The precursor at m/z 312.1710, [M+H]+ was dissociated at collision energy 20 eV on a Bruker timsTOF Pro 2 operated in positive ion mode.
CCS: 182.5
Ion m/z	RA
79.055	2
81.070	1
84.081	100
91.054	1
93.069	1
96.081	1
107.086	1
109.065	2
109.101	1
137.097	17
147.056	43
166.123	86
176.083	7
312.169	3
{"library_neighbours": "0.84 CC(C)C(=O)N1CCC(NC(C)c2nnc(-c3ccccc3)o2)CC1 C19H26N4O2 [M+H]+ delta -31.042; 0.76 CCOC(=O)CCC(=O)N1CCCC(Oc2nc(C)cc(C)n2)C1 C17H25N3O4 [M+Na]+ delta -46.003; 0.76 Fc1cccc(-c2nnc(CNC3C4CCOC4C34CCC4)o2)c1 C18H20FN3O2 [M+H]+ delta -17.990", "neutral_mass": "311.1634", "formula": "C18H21N3O2", "fragments": "176.083 C9H10N3O+, 166.123 C10H16NO+, 147.056 C8H7N2O+, 137.097 C9H13O+, 84.081 C5H10N+", "smiles": "n1nc(CNC2C3CCOC3C23CCC3)oc1-c1ccccc1"}
